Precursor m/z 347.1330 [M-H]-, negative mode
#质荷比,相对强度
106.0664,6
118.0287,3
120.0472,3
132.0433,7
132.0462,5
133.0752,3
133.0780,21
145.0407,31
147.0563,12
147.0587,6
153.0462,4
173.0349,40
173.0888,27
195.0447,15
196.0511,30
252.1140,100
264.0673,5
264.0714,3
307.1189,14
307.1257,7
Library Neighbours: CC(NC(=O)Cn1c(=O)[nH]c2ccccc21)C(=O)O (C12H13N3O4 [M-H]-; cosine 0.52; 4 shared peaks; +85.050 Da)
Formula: C17H18F2N4O2
Fragments: 252.1140 C15H14N3O-, 173.0349 C9H5N2O2-, 145.0407 C8H5N2O-
Name: 5-(difluoromethyl)-1-(2-methylpropyl)-N-(3-oxo-2,3-dihydro-1H-isoindol-4-yl)-1H-pyrazole-4-carboxamide
Smiles: N(C(=O)c1cnn(CC(C)C)c1C(F)F)c1cccc2c1C(=O)NC2
Instrument: Bruker timsTOF Pro 2
Collision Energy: 40 eV
Ccs: 182.2
